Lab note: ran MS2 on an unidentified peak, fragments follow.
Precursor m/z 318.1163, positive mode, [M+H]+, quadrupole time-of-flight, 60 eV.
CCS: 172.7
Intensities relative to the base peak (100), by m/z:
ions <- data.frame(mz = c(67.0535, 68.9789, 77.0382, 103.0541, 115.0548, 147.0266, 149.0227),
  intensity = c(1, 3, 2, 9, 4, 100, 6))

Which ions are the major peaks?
149.0227 C8H5O3+; 147.0266 C9H7S+
Predicted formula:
C17H19NO3S
How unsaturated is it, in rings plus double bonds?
9
Which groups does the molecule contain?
carboxylic acid; amide; benzene ring; thiophene
Structure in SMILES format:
CN(Cc1csc2ccccc12)C(=O)C1CCC(C(=O)O)C1
Assigned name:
rac-(1R,3S)-3-{[(1-benzothiophen-3-yl)methyl](methyl)carbamoyl}cyclopentane-1-carboxylic acid
